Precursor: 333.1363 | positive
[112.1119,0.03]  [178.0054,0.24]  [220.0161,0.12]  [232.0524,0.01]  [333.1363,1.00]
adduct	[M+H]+
formula	C18H21ClN2O2
fragments	220.0161 C11H7ClNO2+, 178.0054 C9H5ClNO+, 112.1119 C7H14N+
smiles	Cc1onc(-c2ccccc2Cl)c1C(=O)N1CC(C)CC(C)C1
instrument	Orbitrap ID-X
collision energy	20% (normalized)
